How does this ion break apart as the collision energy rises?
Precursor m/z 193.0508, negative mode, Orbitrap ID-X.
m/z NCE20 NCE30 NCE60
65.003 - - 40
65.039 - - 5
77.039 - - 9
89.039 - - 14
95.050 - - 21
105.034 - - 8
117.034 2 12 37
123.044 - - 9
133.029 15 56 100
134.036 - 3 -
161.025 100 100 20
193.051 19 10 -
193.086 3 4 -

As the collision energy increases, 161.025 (C9H5O3-) gives way to 133.029 (C8H5O2-) as the dominant ion.
1. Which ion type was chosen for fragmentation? [M-H]-
2. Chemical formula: C10H10O4
3. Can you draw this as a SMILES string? COC(=O)C=Cc1cc(O)ccc1O
4. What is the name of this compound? Methyl 2,5-dihydroxycinnamate
5. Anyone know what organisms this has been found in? Murraya paniculata, Azadirachta indica
